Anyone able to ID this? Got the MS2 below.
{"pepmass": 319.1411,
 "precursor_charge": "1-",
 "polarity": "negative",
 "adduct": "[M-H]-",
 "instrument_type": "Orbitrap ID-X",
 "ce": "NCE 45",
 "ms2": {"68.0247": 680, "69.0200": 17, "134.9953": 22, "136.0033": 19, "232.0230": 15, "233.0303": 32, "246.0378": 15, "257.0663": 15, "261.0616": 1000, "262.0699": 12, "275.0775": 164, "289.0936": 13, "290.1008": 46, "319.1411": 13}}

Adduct [M-H]- -> M = 319.1411 + 1.0073 = 320.1484 Da
Of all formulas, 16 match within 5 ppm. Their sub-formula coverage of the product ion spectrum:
C15H20N4O4 -0.2 ppm, 99%
C13H22F2N4OS +0.4 ppm, 99%
C10H21ClN8O2 +2.4 ppm, 96%
C8H17F5N8 -3.9 ppm, 94%
Candidate C15H20N4O4 preferred (-0.2 ppm, RDBE 8); candidates such as C13H22F2N4OS achieve the same coverage only with more heteroatom kinds.
Can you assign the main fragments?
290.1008 C13H14N4O4-, loss of C2H5
275.0775 C12H11N4O4-, loss of C3H8
261.0616 C11H9N4O4-, loss of C4H10
68.0247 C2H2N3-, loss of C13H17NO4
Cleavage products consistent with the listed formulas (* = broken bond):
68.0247 *n1cnnc1
Record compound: 3,4,5-triethoxy-N-(4H-1,2,4-triazol-4-yl)benzamide [C15H20N4O4] CCOc1cc(C(=O)Nn2cnnc2)cc(OCC)c1OCC
